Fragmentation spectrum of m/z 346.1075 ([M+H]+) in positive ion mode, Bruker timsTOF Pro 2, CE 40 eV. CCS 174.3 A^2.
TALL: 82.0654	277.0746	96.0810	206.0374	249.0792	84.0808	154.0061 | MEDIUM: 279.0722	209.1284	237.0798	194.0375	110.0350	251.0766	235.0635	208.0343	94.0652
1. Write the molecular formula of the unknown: C16H16ClN5O2
2. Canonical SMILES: O=C(Cn1cncn1)N1CCC(c2nc3cc(Cl)ccc3o2)CC1
